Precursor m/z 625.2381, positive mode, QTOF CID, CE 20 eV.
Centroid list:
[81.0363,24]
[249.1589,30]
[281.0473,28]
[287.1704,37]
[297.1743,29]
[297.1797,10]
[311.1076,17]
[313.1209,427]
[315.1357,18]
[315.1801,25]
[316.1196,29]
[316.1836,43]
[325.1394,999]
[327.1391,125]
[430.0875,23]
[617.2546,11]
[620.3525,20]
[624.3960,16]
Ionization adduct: [2M+H]+. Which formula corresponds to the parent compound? C14H20N2O4S. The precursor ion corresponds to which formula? C28H41N4O8S2+. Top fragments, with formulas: 313.1209 C14H21N2O4S+. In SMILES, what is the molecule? CC1CC1C(=O)N1CC(CS(=O)(=O)NCc2ccco2)C1.
